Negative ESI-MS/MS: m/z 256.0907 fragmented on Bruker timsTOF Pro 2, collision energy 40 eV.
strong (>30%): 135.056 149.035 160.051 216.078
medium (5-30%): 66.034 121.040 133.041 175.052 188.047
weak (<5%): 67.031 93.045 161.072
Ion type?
[M-H]-
Anyone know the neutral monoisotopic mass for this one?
257.0976
Which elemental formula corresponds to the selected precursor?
C11H12F2N3O2-
What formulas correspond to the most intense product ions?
160.051 C8H6N3O-; 149.035 C7H5N2O2-; 135.056 C7H7N2O-
Q: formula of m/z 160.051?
C8H6N3O-
What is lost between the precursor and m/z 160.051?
C3H6F2O
Which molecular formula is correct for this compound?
C11H13F2N3O2
RDBE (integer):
6
functional_groups:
amide, pyrimidine
Output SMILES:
CC(NC(=O)c1cc(=O)[nH]c(C2CC2)n1)C(F)F
